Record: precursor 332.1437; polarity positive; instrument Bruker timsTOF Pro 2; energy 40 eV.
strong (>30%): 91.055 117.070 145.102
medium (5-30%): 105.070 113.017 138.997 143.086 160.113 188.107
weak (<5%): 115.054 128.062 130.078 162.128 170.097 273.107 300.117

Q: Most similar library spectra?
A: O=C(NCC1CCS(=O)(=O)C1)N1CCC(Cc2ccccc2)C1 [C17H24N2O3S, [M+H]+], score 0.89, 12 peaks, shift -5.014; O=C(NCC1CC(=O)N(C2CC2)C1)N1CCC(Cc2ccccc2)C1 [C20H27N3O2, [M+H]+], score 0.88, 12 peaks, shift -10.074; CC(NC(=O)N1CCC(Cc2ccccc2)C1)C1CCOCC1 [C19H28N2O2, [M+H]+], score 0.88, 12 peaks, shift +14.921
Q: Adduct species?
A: [M+H]+
Q: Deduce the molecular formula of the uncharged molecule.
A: C17H21N3O2S
Q: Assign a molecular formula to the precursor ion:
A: C17H22N3O2S+
Q: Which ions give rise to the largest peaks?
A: 188.107 C12H14NO+; 160.113 C11H14N+; 145.102 C11H13+; 143.086 C11H11+; 138.997 C5H3N2OS+; 117.070 C9H9+; 113.017 C4H5N2S+; 91.055 C7H7+
Q: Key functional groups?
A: methoxy, urea, benzene ring, pyrrolidine, thiazole
Q: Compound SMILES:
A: COCc1csc(NC(=O)N2CCC(Cc3ccccc3)C2)n1
